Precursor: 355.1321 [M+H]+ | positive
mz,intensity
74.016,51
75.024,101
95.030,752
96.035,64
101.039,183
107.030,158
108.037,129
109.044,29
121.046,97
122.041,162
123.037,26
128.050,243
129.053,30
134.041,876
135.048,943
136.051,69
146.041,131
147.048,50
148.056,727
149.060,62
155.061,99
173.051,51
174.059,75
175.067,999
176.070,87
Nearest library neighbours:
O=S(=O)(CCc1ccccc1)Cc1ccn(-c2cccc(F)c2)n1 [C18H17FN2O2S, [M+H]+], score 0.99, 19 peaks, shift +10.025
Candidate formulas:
C16H28ClFOS2 (-1.7 ppm), C17H15FN6O2 (+2.2 ppm), C19H24ClFOS (+7.9 ppm), C11H20ClFN6O4 (+8.4 ppm); 94 CHNOPSFCl formulas within 10 ppm
What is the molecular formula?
C17H15FN6O2
Identify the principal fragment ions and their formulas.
175.067 C10H8FN2+; 128.050 C9H6N+; 95.030 C6H4F+
Structure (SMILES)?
Cn1c(=O)c2c(ncn2Cc2ccn(-c3cccc(F)c3)n2)n(C)c1=O
Substance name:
7-{[1-(3-fluorophenyl)-1H-pyrazol-3-yl]methyl}-1,3-dimethyl-2,3,6,7-tetrahydro-1H-purine-2,6-dione
Which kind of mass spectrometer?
Bruker timsTOF Pro 2
Collision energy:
60 eV
Collision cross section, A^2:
186.6
